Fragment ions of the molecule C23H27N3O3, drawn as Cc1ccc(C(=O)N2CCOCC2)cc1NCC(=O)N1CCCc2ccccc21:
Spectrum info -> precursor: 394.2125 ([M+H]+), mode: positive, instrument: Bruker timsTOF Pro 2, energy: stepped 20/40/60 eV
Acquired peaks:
{91.0545, 0.05}; {106.0654, 0.09}; {118.0655, 0.18}; {120.0812, 0.23}; {132.0811, 0.09}; {134.0968, 0.21}; {146.0604, 0.25}; {148.0762, 0.26}; {223.1283, 0.03}; {233.1291, 1.00}; {307.1449, 0.59}; {394.2133, 0.25}
Ion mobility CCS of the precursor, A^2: 192.1
